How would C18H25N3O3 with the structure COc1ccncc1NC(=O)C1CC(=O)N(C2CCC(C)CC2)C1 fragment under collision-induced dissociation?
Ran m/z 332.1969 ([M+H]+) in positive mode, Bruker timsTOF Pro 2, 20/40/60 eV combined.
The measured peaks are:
strong | 125.071 [C6H9N2O+]; 207.077 [C10H11N2O3+]
medium | 161.071 [C9H9N2O+]; 179.082 [C9H11N2O2+]; 332.198 [C18H26N3O3+]
weak | 97.102 [C7H13+]; 110.048 [C5H6N2O+]; 126.128 [C8H16N+]; 219.077 [C11H11N2O3+]; 236.103 [C11H14N3O3+]; 314.187 [C18H24N3O2+]
